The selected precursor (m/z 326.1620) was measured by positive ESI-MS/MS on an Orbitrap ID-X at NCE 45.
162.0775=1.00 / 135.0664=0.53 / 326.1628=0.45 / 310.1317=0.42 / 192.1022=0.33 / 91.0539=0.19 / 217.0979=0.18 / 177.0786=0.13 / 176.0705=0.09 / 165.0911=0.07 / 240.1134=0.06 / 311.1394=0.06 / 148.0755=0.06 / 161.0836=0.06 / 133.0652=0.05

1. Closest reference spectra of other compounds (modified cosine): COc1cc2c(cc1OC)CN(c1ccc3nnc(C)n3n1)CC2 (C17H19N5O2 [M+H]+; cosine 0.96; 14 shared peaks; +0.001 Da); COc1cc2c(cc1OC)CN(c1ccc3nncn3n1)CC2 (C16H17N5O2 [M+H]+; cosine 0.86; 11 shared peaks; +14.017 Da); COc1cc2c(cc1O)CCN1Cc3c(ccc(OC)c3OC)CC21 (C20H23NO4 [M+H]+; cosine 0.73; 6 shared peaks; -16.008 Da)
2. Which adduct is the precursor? [M+H]+
3. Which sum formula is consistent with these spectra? C17H19N5O2
4. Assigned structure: O=C(NCCc1nc2cccnc2n1CC)c1ccc(OC)nc1
